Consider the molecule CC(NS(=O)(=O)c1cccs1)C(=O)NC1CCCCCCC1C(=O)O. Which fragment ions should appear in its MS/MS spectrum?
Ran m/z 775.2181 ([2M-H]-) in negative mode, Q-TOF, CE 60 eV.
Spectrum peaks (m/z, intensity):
82.9961:9[C4H3S-] 146.9582:67[C4H3O2S2-] 233.0058:82[C7H9N2O3S2-] 239.1401:23[C12H19N2O3-] 387.1051:100[C16H23N2O5S2-]
Ion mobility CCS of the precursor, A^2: 256.2
